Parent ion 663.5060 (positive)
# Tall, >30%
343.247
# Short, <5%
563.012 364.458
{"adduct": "[2M+Na]+", "formula": "C18H32N4O", "instrument": "Bruker timsTOF Pro 2", "collision_energy": "20 eV", "ccs": "277.6"}
